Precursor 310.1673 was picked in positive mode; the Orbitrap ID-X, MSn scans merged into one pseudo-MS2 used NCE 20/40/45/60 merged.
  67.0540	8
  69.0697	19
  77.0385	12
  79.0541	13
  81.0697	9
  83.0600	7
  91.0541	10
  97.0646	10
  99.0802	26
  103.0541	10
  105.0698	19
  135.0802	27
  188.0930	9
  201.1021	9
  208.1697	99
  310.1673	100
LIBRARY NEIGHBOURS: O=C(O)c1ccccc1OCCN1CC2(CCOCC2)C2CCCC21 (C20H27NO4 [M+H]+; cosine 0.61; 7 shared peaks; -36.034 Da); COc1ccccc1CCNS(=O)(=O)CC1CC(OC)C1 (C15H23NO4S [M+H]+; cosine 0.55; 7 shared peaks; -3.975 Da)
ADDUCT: [M+H]+
FORMULA: C16H24ClN3O
SMILES: Clc1cnn(C2CC3CCC(C2)N3CC2CCOCC2)c1
